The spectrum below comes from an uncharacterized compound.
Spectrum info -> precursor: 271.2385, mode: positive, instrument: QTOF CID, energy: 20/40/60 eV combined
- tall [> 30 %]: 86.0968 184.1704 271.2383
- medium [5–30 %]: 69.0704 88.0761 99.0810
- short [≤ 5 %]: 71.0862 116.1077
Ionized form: [M+H]+. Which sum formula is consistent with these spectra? C15H30N2O2. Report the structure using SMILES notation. CCC(C)(CNC(=O)CC(C)(C)C)N1CCOCC1.
